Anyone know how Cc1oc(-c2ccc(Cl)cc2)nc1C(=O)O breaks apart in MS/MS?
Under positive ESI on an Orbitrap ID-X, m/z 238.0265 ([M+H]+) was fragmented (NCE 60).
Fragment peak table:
mass, int, Annotation
43.0178, 0.11, 
122.9995, 0.24, 
150.0103, 1.00, C8H5ClN+
178.0053, 0.14, C9H5ClNO+
